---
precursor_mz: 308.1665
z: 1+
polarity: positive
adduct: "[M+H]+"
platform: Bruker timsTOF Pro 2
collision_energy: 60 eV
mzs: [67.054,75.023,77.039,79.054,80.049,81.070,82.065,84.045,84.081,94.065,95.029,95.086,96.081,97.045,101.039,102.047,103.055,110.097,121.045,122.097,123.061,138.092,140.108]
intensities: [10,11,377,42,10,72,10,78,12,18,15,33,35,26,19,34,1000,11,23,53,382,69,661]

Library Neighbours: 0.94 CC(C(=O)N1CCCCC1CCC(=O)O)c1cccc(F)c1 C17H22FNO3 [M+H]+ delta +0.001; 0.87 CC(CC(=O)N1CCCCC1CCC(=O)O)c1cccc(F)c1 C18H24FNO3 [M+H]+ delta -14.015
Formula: C17H22FNO3
Fragments: 140.108 C8H14NO+; 138.092 C8H12NO+; 123.061 C8H8F+; 122.097 C8H12N+; 103.055 C8H7+; 84.045 C4H6NO+; 81.070 C6H9+; 77.039 C6H5+
Diagnostic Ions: 77.039 = phenyl
Smiles: c1ccc(C(C)C(=O)N2CCCCC2CCC(=O)O)c(F)c1
